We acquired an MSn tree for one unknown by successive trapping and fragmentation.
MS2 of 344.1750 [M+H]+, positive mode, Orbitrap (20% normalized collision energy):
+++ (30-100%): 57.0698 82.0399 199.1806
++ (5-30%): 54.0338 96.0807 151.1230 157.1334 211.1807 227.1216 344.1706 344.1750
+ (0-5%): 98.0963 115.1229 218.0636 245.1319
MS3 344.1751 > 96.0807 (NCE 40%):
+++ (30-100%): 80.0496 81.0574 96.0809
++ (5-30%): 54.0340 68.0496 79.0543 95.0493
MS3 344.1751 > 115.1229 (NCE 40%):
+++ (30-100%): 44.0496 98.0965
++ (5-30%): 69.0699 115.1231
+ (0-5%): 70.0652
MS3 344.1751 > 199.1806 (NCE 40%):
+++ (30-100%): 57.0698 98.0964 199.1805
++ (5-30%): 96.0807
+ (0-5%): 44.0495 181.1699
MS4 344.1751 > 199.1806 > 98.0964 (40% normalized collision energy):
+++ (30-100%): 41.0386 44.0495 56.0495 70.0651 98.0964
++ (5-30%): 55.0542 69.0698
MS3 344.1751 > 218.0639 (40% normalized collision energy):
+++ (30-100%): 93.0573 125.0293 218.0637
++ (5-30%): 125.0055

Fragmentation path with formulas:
C14H26N5O3S+ -(C8H16N4O3S)-> C6H10N+
C14H26N5O3S+ -(C8H11N3O3S)-> C6H15N2+
C14H26N5O3S+ -(C3H3N3O2S)-> C11H23N2O+ -(C5H11NO)-> C6H12N+
Suggest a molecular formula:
C14H25N5O3S
In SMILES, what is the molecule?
Cn1nncc1S(=O)(=O)N1CCCC(CNC(=O)C(C)(C)C)C1
